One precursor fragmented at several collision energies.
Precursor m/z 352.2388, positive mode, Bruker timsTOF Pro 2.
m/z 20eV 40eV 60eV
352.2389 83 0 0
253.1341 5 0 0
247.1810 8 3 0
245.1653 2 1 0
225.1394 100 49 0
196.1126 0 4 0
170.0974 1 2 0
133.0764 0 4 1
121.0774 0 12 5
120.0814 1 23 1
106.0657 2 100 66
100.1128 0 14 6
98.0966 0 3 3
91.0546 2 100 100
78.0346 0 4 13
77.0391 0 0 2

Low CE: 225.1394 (C15H17N2+) most intense. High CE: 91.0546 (C7H7+) most intense.
Note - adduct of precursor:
[M+H]+
Note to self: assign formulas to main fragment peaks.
225.1394 C15H17N2+, 121.0774 C7H9N2+, 120.0814 C8H10N+, 106.0657 C7H8N+, 100.1128 C6H14N+, 91.0546 C7H7+, 78.0346 C5H4N+
Deduce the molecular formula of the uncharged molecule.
C22H29N3O
Write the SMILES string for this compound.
CC(c1ccccn1)N(CC(=O)N1CCCCCC1)Cc1ccccc1
